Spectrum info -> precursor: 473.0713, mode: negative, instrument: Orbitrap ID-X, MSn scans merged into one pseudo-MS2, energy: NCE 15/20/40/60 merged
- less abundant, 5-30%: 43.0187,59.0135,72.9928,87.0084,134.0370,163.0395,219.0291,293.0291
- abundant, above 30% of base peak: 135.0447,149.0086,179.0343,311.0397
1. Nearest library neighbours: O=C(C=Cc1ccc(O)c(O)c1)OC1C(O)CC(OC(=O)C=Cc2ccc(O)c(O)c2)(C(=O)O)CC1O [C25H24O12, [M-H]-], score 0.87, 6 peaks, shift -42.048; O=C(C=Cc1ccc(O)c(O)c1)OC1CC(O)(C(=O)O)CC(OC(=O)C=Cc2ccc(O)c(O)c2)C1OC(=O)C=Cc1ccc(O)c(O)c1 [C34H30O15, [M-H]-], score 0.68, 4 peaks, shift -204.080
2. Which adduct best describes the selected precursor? [M-H]-
3. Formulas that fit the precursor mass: C10H17F6N8O3PS (-0.1 ppm), C21H20Cl2N6OS (-2.2 ppm), C22H18O12 (-2.6 ppm), C17H20F5N2O4PS (-3.3 ppm); 232 CHNOPSFCl formulas within 5 ppm
4. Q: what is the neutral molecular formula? C22H18O12
5. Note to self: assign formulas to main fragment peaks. 311.0397 C13H11O9-, 179.0343 C9H7O4-, 149.0086 C4H5O6-
6. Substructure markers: 179.0343 = caffeate; 163.0395 = coumarate; 59.0135 = acetate or sugar cross-ring ion
7. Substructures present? carboxylic acid, ester, phenol, benzene ring
8. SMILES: O=C(C=Cc1ccc(O)c(O)c1)OC(C(=O)O)C(OC(=O)C=Cc1ccc(O)c(O)c1)C(=O)O
9. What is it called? Chicoric acid
